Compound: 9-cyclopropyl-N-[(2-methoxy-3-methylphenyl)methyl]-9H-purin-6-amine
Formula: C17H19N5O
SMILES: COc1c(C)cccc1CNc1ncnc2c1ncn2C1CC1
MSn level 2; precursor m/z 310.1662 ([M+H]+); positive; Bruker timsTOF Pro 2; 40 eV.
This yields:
Intense (30-100%) | 105.0704 [C8H9+]
Moderate (5-30%) | 135.0810 [C9H11O+]	79.0543 [C6H7+]	103.0546 [C8H7+]	77.0388 [C6H5+]
Faint (0-5%) | 188.0934 [C9H10N5+]
Ion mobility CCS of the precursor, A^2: 173.6
